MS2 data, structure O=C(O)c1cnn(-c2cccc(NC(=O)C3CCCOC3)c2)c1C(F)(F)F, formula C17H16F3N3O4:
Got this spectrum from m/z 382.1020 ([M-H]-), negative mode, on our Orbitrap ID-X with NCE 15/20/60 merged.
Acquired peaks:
pk 107.0610 25
pk 122.0242 5
pk 186.0467 17
pk 203.0946 12
pk 235.0840 4
pk 291.0944 6
pk 338.1122 100
pk 382.1024 4
